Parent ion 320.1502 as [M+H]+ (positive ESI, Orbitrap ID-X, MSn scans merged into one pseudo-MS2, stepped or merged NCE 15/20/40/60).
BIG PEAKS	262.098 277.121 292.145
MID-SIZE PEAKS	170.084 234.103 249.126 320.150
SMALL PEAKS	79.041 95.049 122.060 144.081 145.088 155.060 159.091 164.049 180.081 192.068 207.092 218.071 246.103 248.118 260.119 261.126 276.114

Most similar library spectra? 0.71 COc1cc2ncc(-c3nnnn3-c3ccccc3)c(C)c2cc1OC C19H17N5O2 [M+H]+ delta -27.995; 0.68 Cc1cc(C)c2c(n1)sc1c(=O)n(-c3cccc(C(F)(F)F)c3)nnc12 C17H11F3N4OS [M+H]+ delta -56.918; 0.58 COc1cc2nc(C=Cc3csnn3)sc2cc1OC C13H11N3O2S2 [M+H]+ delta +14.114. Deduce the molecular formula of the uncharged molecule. C18H17N5O. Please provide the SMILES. COc1ccc(-n2nnnc2-c2c[nH]c3c(C)c(C)ccc23)cc1.
